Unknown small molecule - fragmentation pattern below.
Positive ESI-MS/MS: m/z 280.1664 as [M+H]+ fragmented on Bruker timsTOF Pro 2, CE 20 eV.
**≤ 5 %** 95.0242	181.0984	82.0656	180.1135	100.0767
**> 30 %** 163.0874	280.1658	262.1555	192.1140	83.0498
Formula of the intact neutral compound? C14H21N3O3. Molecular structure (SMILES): O=C(NCC1(O)CCOC1)c1ccn(C2CCCC2)n1.
